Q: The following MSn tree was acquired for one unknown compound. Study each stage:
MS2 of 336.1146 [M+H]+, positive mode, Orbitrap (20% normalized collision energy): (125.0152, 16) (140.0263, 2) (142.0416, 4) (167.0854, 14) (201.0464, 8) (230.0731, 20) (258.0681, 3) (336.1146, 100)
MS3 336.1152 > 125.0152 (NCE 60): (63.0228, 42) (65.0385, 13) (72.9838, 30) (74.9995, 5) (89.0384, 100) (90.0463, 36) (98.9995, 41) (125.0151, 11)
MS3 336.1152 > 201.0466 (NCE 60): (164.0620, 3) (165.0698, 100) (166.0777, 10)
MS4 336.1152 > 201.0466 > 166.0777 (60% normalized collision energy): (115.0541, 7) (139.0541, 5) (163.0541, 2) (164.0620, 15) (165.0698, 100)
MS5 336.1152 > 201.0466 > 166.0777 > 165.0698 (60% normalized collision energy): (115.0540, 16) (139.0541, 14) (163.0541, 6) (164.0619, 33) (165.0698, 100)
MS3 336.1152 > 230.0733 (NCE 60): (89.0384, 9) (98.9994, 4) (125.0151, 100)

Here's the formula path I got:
C21H19ClNO+ -(C14H13NO)-> C7H6Cl+
C21H19ClNO+ -(C7H6O)-> C14H13ClN+
1. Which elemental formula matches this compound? C21H18ClNO
2. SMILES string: O=C(NCc1ccccc1Cl)C(c1ccccc1)c1ccccc1
